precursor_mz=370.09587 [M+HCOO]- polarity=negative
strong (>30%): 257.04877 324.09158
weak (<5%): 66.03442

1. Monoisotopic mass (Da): 325.0982
2. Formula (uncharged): C18H16ClN3O
3. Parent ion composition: C19H17ClN3O3-
4. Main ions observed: 324.09158 C18H15ClN3O-, 257.04877 C14H10ClN2O-, 66.03442 C4H4N-
5. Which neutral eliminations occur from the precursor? CH2O2 (formic acid from the adduct) to 324.09158
6. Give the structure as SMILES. c1ccccc1CC(C(=O)Nc1ccc(Cl)nc1)n1cccc1
7. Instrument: Orbitrap ID-X
8. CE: 30% (normalized)
